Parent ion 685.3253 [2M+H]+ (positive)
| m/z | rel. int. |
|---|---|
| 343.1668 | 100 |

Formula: C19H22N2O4. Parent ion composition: C38H45N4O8+. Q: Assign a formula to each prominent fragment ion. 343.1668 C19H23N2O4+. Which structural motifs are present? carboxylic acid, amide, benzene ring, pyridine. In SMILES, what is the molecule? O=C(O)CC1CCCN(C(=O)Cn2ccc(=O)c3ccccc32)CC1. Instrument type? Bruker timsTOF Pro 2. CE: 20/40/60 eV combined. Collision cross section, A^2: 252.7.
